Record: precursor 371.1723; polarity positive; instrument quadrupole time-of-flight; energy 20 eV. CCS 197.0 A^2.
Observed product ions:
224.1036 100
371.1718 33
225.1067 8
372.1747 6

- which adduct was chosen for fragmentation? [M+H]+
- Neutral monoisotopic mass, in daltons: 370.1641
- Formula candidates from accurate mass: C19H22N4O4 (+2.5 ppm), C20H23FN4S (+6.2 ppm), C16H32ClFN2S2 (-7.9 ppm), C15H24FN6O2P (-8.7 ppm); 76 CHNOPSFCl formulas within 10 ppm
- Formula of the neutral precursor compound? C19H22N4O4
- Assign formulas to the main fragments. 224.1036 C10H14N3O3+
- Sum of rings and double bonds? 11
- Annotation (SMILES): C1CN(C(=O)c2cc(OC)no2)CCN1CC(=O)N1CCc2ccccc21
